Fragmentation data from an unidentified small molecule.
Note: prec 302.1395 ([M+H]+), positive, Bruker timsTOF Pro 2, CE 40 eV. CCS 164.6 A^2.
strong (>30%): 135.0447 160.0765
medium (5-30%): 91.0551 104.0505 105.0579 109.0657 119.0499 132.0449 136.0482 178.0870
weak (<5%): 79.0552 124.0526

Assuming [M+H]+, subtracting the adduct gives 302.1395 - 1.0073 = 301.1322 Da for the neutral.
Only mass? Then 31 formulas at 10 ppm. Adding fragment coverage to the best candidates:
C10H19N7O2S +0.4 ppm, 98%
C17H19NO4 +2.7 ppm, 98%
C11H20N5O3P +6.1 ppm, 98%
C10H16FN7O3 +7.8 ppm, 98%
Fragment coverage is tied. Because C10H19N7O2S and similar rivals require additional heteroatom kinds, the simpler C17H19NO4 is chosen (+2.7 ppm; RDBE 9).
Fragment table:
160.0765 C10H10NO+, loss of C7H10O3
135.0447 C8H7O2+, loss of C9H13NO2
132.0449 C8H6NO+, loss of C9H14O3
105.0579 C7H7N+, loss of C10H13O4
91.0551 C7H7+, loss of C10H13NO4; benzyl/tropylium
The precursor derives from 2-{[3-(5-methylfuran-2-yl)morpholin-4-yl]methyl}benzoic acid (C17H19NO4), SMILES Cc1ccc(C2COCCN2Cc2ccccc2C(=O)O)o1.
